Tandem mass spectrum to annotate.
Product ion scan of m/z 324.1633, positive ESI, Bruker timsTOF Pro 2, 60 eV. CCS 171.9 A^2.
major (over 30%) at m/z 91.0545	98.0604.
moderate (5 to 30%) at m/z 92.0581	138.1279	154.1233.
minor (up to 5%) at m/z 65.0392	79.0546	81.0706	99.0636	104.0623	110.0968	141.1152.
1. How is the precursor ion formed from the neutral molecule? [M+H]+
2. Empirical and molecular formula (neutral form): C17H25NO3S
3. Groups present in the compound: sulfone; tertiary amine; benzene ring; morpholine
4. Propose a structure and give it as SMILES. O=S(=O)(CCN1CCOC2CCCCC21)Cc1ccccc1
